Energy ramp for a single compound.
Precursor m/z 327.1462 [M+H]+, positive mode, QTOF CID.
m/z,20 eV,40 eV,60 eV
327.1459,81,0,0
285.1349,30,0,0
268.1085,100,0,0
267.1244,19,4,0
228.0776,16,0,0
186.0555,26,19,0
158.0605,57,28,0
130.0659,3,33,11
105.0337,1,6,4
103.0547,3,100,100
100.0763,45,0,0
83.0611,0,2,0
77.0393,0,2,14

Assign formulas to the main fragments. 285.1349 C15H17N4O2+; 268.1085 C15H14N3O2+; 267.1244 C15H15N4O+; 228.0776 C12H10N3O2+; 158.0605 C10H8NO+; 130.0659 C9H8N+; 100.0763 C5H10NO+; 77.0393 C6H5+
Best-fit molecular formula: C17H18N4O3
Compound: N-(2-{5-[(2-phenyl-1,3-oxazol-4-yl)methyl]-1,2,4-oxadiazol-3-yl}propan-2-yl)acetamide
Deduced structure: CC(=O)NC(C)(C)c1noc(Cc2coc(-c3ccccc3)n2)n1
